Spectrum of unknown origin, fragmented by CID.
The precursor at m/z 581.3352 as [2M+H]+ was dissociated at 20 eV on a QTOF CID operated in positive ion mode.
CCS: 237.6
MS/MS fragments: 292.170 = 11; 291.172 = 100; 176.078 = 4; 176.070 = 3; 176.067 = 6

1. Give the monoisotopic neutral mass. 290.1630
2. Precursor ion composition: C32H45N4O6+
3. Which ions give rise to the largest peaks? 291.172 C16H23N2O3+
4. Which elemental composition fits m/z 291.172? C16H23N2O3+
5. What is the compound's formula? C16H22N2O3
6. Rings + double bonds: 7
7. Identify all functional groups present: amide; benzene ring; morpholine
8. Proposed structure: CC(=O)Nc1cc(C(=O)N2CC(C)OC(C)C2)ccc1C
9. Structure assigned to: N-[5-(2,6-dimethylmorpholine-4-carbonyl)-2-methylphenyl]acetamide
